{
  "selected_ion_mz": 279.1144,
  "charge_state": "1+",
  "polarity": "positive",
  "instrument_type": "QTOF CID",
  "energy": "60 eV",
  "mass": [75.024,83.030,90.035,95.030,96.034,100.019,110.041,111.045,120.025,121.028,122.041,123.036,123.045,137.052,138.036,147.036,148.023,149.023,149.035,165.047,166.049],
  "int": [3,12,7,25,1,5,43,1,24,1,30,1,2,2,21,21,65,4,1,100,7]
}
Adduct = [M+H]+
Neutral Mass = 278.1067
Precursor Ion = C14H16FN2O3+
Fragments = 165.047 C8H6FN2O+, 147.036 C8H4FN2+
Formula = C14H15FN2O3
Rdbe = 8
Smiles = O=c1c2cc(F)ccc2ncn1CC1(O)CCCOC1
Name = 6-fluoro-3-[(3-hydroxyoxan-3-yl)methyl]-3,4-dihydroquinazolin-4-one
